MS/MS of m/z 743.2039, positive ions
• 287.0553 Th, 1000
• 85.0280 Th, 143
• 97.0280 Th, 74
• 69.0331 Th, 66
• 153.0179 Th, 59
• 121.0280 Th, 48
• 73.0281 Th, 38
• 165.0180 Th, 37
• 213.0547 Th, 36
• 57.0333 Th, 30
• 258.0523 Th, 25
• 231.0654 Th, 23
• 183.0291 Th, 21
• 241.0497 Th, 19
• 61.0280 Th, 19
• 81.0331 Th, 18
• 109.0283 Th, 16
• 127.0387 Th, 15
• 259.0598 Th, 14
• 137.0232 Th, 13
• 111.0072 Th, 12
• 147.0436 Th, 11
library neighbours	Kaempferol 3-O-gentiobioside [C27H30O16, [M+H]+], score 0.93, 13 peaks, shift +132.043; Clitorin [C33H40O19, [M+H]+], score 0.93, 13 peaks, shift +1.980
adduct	[M+H]+
formula	C32H38O20
class	Flavonoids / Flavonoid glycosides
smiles	O=c1c(OC2OC(CO)C(O)C(OC3OC(CO)C(O)C(O)C3OC3OCC(O)C(O)C3O)C2O)c(-c2ccc(O)cc2)oc2cc(O)cc(O)c12
instrument	Orbitrap ID-X
collision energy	60% (normalized)
